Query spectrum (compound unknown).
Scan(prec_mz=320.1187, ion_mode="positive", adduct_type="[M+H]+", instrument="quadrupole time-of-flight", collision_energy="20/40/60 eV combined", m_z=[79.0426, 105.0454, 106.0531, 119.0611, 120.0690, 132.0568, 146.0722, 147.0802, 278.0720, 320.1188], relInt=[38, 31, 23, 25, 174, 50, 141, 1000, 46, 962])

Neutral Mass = 319.1103
Precursor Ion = C14H18N5O2S+
Fragments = 278.0720 C11H12N5O2S+, 146.0722 C8H8N3+, 132.0568 C7H6N3+, 79.0426 C5H5N+
Neutral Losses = C3H6 (propene) to 278.0720
Formula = C14H17N5O2S
Groups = aniline nitrogen; sulfonamide; benzene ring; imidazole; pyrazole
Smiles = Cc1nc2cc(NS(=O)(=O)c3cnn(C(C)C)c3)ccc2[nH]1
